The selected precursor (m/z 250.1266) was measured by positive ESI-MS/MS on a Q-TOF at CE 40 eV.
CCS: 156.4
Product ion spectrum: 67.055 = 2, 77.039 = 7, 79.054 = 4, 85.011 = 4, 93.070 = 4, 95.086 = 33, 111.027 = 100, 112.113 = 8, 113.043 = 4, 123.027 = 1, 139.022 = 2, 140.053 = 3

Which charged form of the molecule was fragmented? [M+H-H2O]+. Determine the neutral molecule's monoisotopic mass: 267.1293. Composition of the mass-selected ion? C14H20NOS+. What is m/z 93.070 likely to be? C7H9+. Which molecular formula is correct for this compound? C14H21NO2S. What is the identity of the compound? N-[(1-hydroxycyclohexyl)methyl]-2-(thiophen-2-yl)propanamide. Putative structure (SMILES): CC(C(=O)NCC1(O)CCCCC1)c1cccs1.
